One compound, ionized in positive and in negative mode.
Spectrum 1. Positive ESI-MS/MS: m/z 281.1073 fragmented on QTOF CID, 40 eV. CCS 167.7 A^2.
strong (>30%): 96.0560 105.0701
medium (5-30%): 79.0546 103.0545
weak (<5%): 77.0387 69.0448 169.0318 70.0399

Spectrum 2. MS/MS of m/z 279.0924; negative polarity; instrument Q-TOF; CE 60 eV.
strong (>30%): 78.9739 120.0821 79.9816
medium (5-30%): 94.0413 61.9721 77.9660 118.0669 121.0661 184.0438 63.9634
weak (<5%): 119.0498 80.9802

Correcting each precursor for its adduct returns 280.1000 from 281.1073 as [M+H]+; 280.0997 from 279.0924 as [M-H]-.
FORMULA: C12H16N4O2S
FRAGMENTS: from the [M-H]- precursor, 94.0413 C4H4N3-, 79.9816 H2NO2S-, 78.9739 HNO2S-, 77.9660 NO2S-, 61.9721 NOS-
SMILES: Cc1ccc(S(=O)(=O)NC(C)c2nc[nH]n2)cc1C
